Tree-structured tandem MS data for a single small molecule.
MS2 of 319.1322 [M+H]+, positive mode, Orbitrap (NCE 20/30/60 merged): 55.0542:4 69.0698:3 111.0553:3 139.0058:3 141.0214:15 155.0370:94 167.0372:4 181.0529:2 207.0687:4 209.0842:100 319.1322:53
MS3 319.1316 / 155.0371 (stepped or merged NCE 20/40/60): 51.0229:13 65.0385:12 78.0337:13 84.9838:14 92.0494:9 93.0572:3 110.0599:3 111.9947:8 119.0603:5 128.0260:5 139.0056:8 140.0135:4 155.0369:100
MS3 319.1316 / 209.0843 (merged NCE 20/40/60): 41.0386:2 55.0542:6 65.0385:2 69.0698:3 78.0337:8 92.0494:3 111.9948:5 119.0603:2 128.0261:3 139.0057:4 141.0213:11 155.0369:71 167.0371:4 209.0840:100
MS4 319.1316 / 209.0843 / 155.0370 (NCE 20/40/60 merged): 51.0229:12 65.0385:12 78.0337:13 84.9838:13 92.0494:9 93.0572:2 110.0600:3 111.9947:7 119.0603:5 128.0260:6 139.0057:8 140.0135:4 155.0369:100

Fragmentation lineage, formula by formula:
C16H20ClN4O+, minus C9H12N2O gives C7H8ClN2+
C16H20ClN4O+, minus C5H6N2O gives C11H14ClN2+, minus C4H6 gives C7H8ClN2+
{"formula": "C16H19ClN4O", "smiles": "Cc1cnc(OCC2CCCN(c3ccncc3Cl)C2)nc1"}
